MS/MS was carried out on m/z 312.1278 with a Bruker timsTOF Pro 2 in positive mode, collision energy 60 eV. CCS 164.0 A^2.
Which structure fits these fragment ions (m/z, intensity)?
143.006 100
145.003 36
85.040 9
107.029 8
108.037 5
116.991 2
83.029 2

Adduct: [M+H]+
Formula: C15H19ClFN3O
Name: tert-butyl[(2-chloro-5-fluorophenyl)methyl][(5-methyl-1,3,4-oxadiazol-2-yl)methyl]amine
Smiles: Cc1nnc(CN(Cc2cc(F)ccc2Cl)C(C)(C)C)o1
